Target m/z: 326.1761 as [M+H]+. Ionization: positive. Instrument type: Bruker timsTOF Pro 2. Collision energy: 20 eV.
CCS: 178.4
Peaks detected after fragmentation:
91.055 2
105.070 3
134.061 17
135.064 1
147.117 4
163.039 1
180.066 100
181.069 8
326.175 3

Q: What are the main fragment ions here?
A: 180.066 C9H10NO3+, 147.117 C11H15+, 134.061 C8H8NO+
Q: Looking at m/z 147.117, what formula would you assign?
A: C11H15+
Q: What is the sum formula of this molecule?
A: C20H23NO3
Q: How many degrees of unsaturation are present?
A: 10
Q: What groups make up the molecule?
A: carboxylic acid, amide, benzene ring
Q: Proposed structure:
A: Cc1ccccc1CC(C)(C)NC(=O)c1cccc(CC(=O)O)c1
